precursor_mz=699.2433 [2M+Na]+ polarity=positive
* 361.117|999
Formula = C19H18N2O4
Instrument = Bruker timsTOF Pro 2
Collision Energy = 20 eV
Ccs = 262.6
